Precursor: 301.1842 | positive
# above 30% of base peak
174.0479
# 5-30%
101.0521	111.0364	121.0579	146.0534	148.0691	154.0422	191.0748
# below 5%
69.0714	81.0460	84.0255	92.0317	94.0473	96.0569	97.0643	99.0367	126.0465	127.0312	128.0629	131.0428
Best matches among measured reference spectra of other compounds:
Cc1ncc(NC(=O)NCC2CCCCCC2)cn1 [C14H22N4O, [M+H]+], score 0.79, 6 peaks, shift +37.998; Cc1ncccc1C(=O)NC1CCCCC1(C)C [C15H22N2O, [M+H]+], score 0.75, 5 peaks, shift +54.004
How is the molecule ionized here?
[M+H]+
Neutral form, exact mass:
300.1762
State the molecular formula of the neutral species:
C14H22F2N4O
What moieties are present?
urea, pyrazole
Structure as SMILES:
CC1(C)CCC(NC(=O)Nc2cnn(CC(F)F)c2)CC1
MS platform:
Bruker timsTOF Pro 2
CE:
40 eV
CCS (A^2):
177.3
